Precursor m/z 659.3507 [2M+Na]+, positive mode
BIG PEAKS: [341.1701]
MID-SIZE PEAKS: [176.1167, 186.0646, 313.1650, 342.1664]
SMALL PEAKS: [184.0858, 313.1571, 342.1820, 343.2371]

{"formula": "C15H22N6O2", "rdbe": "8", "groups": "amide, morpholine, pyrazole", "smiles": "Cc1c(C(=O)N2CC(C)OCC2(C)C)nnn1-c1ccn(C)n1", "instrument": "Bruker timsTOF Pro 2", "collision_energy": "60 eV", "ccs": "269.0"}
